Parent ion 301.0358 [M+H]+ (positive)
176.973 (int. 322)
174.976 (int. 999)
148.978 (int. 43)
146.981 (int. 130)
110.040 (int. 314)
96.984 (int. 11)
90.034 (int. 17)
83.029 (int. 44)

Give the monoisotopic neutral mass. 300.0277. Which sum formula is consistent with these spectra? C13H8ClF3N2O. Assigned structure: O=C(NCc1ncccc1F)c1ccc(F)c(Cl)c1F. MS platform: Bruker timsTOF Pro 2. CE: 40 eV. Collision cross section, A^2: 160.2.
